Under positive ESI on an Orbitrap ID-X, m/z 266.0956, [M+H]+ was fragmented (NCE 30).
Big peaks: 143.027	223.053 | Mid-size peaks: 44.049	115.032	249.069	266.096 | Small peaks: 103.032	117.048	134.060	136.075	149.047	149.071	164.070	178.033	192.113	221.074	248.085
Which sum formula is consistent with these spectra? C12H15N3O2S. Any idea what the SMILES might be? COc1ccc(NC(=O)CSC2=NCCN2)cc1.
